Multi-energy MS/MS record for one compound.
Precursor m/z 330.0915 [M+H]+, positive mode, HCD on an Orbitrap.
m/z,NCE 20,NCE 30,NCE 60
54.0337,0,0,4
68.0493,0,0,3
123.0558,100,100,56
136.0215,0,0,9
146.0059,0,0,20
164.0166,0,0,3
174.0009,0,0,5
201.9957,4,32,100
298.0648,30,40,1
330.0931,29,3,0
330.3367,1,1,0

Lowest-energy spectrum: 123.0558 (C6H7N2O+) on top. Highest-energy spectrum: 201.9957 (C10H4NO2S+) on top.
Formula: C16H15N3O3S
Smiles: n1cc(C)c(C(=O)Nc2c(C(=O)OC)sc3ccccc23)n1C
